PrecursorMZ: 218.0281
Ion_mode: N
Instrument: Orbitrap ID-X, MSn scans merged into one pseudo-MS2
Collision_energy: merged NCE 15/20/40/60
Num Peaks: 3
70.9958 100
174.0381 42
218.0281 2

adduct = [M-H]-
formula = C11H9NO2S
groups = carboxylic acid, benzene ring, thiazole
smiles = Cc1nc(-c2ccccc2)sc1C(=O)O
